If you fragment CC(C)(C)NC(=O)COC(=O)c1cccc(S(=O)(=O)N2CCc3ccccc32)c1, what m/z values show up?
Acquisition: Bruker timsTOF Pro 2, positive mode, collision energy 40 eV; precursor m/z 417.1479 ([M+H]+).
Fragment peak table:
<m_z>119.073 168.996 105.034 286.053 118.066 121.029 194.097 120.021 222.092</m_z>
<h>100 90 49 38 24 23 11 7 7</h>
Collision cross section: 205.2
